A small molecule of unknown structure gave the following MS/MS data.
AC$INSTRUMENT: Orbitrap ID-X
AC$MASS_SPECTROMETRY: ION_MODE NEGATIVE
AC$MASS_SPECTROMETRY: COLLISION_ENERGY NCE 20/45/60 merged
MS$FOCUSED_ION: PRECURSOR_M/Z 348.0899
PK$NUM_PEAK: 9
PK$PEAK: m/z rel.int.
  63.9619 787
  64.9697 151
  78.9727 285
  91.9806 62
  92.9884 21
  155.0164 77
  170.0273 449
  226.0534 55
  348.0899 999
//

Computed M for [M-H]-: 348.0899 + 1.0073 = 349.0972
Against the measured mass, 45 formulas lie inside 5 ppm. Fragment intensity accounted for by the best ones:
C11H20N5O4PS -0.5 ppm, 100%
C10H16FN7O4S +0.9 ppm, 100%
C12H20ClN5O3S -1.0 ppm, 100%
C17H19NO5S -3.5 ppm, 100%
C13H15N7O3S +4.2 ppm, 100%
In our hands C17H19NO5S and C13H15N7O3S covered the product ions equally; we went with C17H19NO5S (-3.5 ppm, RDBE 9).
Main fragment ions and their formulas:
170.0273 C7H8NO2S-, loss of C10H10O3
155.0164 C7H7O2S-, loss of C10H11NO3
78.9727 HNO2S-, loss of C17H17O3
64.9697 HO2S-, loss of C17H17NO3
63.9619 O2S-, loss of C17H18NO3
Substructures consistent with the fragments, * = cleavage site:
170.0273 *NS(=O)(=O)Cc1ccccc1
155.0164 *S(=O)(=O)Cc1ccccc1
78.9727 *NS(*)(=O)=O
Candidate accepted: CC(O)(CNS(=O)(=O)Cc1ccccc1)c1ccc2c(c1)OCO2, C17H19NO5S.
The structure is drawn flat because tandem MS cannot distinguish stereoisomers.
